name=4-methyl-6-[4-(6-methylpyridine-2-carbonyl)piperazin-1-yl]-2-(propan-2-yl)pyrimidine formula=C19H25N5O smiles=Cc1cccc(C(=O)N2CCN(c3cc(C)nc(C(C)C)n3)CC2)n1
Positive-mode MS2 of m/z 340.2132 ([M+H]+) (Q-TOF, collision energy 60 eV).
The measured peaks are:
msms:
  65.039: 0.08
  92.050: 1.00  # C6H6N+
  109.076: 0.02  # C6H9N2+
  119.061: 0.09  # C7H7N2+
  120.045: 0.03  # C7H6NO+
  131.073: 0.03
  132.081: 0.04
  136.085: 0.02
  159.092: 0.09  # C10H11N2+
  162.103: 0.08  # C9H12N3+
  163.087: 0.06  # C9H11N2O+
  178.134: 0.05  # C10H16N3+
  189.103: 0.07  # C11H13N2O+
Collision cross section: 191.0
